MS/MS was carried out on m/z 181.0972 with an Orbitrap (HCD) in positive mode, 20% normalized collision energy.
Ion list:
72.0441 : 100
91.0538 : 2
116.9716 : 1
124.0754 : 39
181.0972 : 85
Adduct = [M]+
Formula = C9H13N2O2+
Name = pyridostigmine
Smiles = CN(C)C(=O)Oc1ccc[n+](C)c1
